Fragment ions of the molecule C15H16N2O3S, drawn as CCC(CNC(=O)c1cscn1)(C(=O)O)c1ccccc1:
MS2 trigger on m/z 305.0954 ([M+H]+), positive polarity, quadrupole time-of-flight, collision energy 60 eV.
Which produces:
|Ion m/z|Relative intensity|
|-----|-----|
|83.990|18|
|91.055|37|
|111.986|100|
|112.982|2|
|115.053|3|
|116.062|6|
|131.087|5|
